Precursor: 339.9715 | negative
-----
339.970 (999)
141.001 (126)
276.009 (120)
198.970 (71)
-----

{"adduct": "[M-H]-", "neutral_mass": "340.9793", "formula": "C13H9Cl2N3O2S", "precursor_ion": "C13H8Cl2N3O2S-", "groups": "sulfonamide; benzene ring; imidazole; aryl chloride", "smiles": "O=S(=O)(Nc1nc2cc(Cl)c(Cl)cc2[nH]1)c1ccccc1", "instrument": "Orbitrap ID-X", "collision_energy": "NCE 20%"}
